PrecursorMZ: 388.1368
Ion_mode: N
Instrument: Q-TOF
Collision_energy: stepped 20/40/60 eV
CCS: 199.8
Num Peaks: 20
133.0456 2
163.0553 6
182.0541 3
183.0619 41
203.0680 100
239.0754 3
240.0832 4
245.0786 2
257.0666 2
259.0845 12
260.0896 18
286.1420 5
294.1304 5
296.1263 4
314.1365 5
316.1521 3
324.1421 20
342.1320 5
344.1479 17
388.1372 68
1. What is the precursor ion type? [M-H]-
2. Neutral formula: C21H21F2NO4
3. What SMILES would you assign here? Cc1cc(F)ccc1-c1ccc(C(=O)N(CC(=O)O)C2CCOCC2)cc1F
4. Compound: 2-(1-{2,4'-difluoro-2'-methyl-[1,1'-biphenyl]-4-yl}-N-(oxan-4-yl)formamido)acetic acid
